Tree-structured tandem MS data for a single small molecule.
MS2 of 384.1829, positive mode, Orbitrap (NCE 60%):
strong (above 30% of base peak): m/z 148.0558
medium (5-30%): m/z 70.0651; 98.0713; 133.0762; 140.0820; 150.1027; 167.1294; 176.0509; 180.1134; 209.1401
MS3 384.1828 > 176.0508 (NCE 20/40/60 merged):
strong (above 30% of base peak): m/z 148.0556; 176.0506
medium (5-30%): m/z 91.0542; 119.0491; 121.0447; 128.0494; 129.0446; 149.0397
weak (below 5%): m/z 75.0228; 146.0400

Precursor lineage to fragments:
C20H23FN5O2+ -(C10H16N4O)-> C10H7FNO+
1. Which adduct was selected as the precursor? [M+H]+
2. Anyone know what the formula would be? C20H22FN5O2
3. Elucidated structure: CC(=O)Nc1cn[nH]c1C1CCCN(C(=O)Cc2c[nH]c3cc(F)ccc23)C1
